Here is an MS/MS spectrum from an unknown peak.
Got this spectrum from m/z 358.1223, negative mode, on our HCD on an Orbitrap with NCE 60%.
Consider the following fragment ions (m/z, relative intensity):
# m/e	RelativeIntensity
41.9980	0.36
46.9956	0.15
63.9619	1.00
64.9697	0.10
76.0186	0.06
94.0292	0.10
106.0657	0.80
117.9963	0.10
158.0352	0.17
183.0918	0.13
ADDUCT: [M-H]-
NEUTRAL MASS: 359.1304
DIAGNOSTIC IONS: 41.9980 = cyanate
FORMULA: C18H21N3O3S
RDBE: 10
GROUPS: amide, aniline nitrogen, benzene ring, pyridine
SMILES: CN(c1ccccc1)c1ccc(C(=O)NC2CCS(=O)(=O)CC2)cn1
